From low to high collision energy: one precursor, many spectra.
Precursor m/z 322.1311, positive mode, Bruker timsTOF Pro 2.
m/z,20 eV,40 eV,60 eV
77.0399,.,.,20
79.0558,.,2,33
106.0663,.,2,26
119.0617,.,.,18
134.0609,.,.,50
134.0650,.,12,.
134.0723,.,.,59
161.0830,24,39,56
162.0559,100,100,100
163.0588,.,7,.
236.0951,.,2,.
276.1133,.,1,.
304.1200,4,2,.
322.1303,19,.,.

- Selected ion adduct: [M+H]+
- Which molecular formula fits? C17H15N5O2
- Canonical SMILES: O=C(Nc1ccc(-c2nnc[nH]2)cc1)c1cc2c([nH]c1=O)CCC2
